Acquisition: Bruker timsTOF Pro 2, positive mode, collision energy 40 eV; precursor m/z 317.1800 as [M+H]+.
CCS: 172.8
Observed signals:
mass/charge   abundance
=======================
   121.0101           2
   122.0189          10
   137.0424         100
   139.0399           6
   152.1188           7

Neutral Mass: 316.1722
Precursor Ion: C17H25N4S+
Formula: C17H24N4S
Groups: secondary amine, thioether, benzene ring
Smiles: CSc1ccc(CNCCc2nnc3n2CCCCC3)cc1
